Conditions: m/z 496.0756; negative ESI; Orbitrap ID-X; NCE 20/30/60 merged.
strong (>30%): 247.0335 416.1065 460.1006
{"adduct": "[M+Cl]-", "neutral_mass": "461.1057", "candidate_formulas": "C23H24ClNO5S (-0.4 ppm), C21H20FN3O6S (+1.1 ppm), C19H23ClF2N3O4P (-4.5 ppm); 161 CHNOPSFCl formulas within 5 ppm", "formula": "C21H20FN3O6S", "precursor_ion": "C21H20ClFN3O6S-", "fragments": "460.1006 C21H19FN3O6S-; 416.1065 C20H19FN3O4S-", "class": "Quinolines and derivatives / Quinoline carboxylic acids", "smiles": "C1CN(Cc2oc(=O)oc2C)CCN1c1cc2c(cc1F)c(=O)c(C(=O)O)c1n2C(C)S1", "name": "Prulifloxacin"}
